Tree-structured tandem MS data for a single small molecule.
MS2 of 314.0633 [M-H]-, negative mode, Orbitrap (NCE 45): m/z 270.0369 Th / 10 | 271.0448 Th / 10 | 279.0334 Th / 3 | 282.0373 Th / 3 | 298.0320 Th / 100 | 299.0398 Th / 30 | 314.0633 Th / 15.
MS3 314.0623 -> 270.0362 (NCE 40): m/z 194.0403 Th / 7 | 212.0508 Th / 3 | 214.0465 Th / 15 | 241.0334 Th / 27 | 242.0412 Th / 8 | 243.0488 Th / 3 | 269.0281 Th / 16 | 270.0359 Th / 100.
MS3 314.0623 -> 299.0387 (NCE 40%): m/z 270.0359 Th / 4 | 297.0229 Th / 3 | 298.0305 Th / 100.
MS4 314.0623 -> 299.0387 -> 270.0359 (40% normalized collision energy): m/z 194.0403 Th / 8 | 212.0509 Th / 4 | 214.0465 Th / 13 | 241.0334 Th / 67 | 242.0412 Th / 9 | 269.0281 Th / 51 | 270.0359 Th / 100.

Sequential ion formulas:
C17H10F2NO3- -(C2H4O)-> C15H6F2NO2-
C17H10F2NO3- -(CH3)-> C16H7F2NO3- -(CHO)-> C15H6F2NO2-
1. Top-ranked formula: C17H11F2NO3
2. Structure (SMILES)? c1cc(OC)ccc1C(=O)c1c[nH]c2cc(F)c(F)cc2c1=O
